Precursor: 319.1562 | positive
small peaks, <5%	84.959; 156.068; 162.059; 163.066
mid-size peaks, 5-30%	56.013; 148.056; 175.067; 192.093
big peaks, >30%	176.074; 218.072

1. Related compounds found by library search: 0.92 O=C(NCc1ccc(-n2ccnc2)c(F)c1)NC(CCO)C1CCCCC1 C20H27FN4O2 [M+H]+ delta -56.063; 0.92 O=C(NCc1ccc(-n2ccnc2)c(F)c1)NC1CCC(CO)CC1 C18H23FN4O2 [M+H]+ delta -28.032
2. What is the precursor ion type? [M+H]+
3. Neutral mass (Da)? 318.1492
4. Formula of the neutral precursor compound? C16H19FN4O2
5. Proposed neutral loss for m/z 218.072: C5H11NO
6. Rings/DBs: 9
7. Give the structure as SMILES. CC1(NC(=O)NCc2ccc(-n3ccnc3)c(F)c2)CCOC1
8. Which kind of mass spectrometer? Orbitrap ID-X
9. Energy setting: NCE 60%
